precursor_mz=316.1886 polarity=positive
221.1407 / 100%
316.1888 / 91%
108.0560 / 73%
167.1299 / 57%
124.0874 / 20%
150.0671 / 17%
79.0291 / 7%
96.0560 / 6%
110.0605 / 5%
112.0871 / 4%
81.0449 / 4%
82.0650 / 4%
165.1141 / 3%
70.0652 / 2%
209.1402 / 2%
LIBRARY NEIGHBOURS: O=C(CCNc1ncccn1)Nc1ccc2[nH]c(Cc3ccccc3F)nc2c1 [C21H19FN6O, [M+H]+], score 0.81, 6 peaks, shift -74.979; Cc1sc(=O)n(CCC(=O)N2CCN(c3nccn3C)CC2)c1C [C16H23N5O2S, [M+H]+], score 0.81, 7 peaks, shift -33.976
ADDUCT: [M+H]+
FORMULA: C15H21N7O
GROUPS: amide; pyrimidine
SMILES: C1c2nnc(C(C)C)n2CCN1C(=O)CCNc1ncccn1
INSTRUMENT: Bruker timsTOF Pro 2
COLLISION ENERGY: stepped 20/40/60 eV
CCS: 168.3
